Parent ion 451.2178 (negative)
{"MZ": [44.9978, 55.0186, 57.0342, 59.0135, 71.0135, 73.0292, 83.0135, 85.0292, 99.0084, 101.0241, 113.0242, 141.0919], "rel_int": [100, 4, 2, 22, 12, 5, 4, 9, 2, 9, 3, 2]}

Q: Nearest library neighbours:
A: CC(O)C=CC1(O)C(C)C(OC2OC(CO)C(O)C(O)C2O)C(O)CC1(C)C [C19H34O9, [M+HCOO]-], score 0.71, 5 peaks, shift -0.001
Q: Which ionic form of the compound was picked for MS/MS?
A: [M+HCOO]-
Q: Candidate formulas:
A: C19H34O9 (-1.7 ppm), C21H37ClFO2P (-1.9 ppm), C14H31N8O4P (-2.4 ppm), C16H34N6O2S2 (+2.8 ppm), C15H31ClN8O3 (-2.9 ppm); 38 CHNOPSFCl formulas within 5 ppm
Q: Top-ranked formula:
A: C19H34O9
Q: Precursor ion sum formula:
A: C20H35O11-
Q: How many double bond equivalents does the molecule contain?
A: 3
Q: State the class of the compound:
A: Prenol lipids / Terpene glycosides
Q: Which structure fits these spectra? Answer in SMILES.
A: CC(O)C=CC1(O)C(C)C(O)C(OC2OC(CO)C(O)C(O)C2O)CC1(C)C
Q: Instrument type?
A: Orbitrap ID-X
Q: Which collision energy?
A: 60% (normalized)
